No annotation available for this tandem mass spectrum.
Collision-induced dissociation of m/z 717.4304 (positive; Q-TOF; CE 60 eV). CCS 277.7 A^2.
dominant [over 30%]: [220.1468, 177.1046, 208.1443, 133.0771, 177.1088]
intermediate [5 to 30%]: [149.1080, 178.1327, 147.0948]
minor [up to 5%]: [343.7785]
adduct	[2M+H]+
formula	C18H26N6O2
smiles	CCN1C(=O)CCC(CNC(=O)c2n[nH]c(C)c2C)C1c1cnn(C)c1
